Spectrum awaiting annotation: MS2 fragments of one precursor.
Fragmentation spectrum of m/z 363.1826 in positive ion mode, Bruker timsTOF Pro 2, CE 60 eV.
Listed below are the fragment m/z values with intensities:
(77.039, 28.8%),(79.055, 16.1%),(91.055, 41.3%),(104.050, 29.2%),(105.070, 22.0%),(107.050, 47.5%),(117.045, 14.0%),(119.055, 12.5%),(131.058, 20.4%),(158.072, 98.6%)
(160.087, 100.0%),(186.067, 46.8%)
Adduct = [M+H]+
Formula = C21H22N4O2
Smiles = N(Cc1ccccc1OCC1CC1)C(=O)c1ccc(-c2ncn(C)n2)cc1
